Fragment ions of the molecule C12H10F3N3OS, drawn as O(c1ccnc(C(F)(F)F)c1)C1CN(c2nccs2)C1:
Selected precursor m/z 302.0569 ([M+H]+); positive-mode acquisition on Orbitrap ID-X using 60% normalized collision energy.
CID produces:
<pre>
[58.9948,12]
[86.0056,23]
[95.0601,4]
[99.0135,5]
[101.0166,2]
[111.0009,2]
[112.0213,7]
[113.0165,100]
[125.0166,3]
[129.0115,9]
[139.0323,10]
[182.0413,4]
</pre>
